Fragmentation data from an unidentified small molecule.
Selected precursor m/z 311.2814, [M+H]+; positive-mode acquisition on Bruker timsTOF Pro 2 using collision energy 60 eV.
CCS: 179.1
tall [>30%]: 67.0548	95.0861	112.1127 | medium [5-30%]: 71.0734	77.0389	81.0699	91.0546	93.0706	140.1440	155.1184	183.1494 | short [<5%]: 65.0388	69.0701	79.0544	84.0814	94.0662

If [M+H]+ is correct, the neutral compound is 311.2814 - 1.0073 = 310.2741 Da.
2 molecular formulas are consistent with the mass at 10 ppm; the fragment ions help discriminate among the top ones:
C17H34N4O +2.8 ppm, 96%
C10H31FN10 +7.7 ppm, 8%
Most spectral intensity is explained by C17H34N4O; it sits at +2.8 ppm with RDBE 3.
Given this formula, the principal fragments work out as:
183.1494 C10H19N2O+, loss of C7H16N2
155.1184 C8H15N2O+, loss of C9H20N2
140.1440 C9H18N+, loss of C8H17N3O
112.1127 C7H14N+, loss of C10H21N3O
95.0861 C7H11+, loss of C10H24N4O
93.0706 C7H9+, loss of C10H26N4O
67.0548 C5H7+, loss of C12H28N4O
Annotated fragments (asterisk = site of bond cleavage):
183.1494 *C(=O)NCC1(CN(C)C)CCCC1
155.1184 *C(=O)NC1CCC(N(C)C)C1
140.1440 *CC1(CN(C)C)CCCC1
112.1127 *C1CCC(N(C)C)C1
We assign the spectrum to 1-[3-(dimethylamino)cyclopentyl]-3-({1-[(dimethylamino)methyl]cyclopentyl}methyl)urea, formula C17H34N4O, SMILES CN(C)CC1(CNC(=O)NC2CCC(N(C)C)C2)CCCC1.
